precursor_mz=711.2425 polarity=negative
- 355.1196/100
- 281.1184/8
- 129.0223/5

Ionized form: [2M-H]-
Formula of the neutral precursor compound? C15H21ClN4O4
Assign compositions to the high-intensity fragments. 129.0223 C5H6ClN2-
In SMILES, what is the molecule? Cc1c(Cl)c(C(=O)N2CCN(C3(C(=O)O)CCOC3)CC2)nn1C
Instrument: Bruker timsTOF Pro 2
Collision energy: 20/40/60 eV combined
Collision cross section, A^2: 252.0
